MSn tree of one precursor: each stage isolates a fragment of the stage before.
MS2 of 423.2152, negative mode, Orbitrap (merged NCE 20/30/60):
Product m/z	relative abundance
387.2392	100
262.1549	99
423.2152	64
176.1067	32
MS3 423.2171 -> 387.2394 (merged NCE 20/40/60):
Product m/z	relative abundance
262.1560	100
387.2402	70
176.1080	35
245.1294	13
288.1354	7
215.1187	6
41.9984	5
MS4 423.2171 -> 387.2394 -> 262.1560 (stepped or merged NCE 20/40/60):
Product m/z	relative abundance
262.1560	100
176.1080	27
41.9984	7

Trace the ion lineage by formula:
C21H32ClN4O3- -(ClH)-> C21H31N4O3- -(C7H11NO)-> C14H20N3O2-
1. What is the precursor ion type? [M+Cl]-
2. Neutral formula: C21H32N4O3
3. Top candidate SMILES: CC(C)(C)C(=O)Nc1ccc(C(=O)NCCNC(=O)NC2CCCCC2)cc1
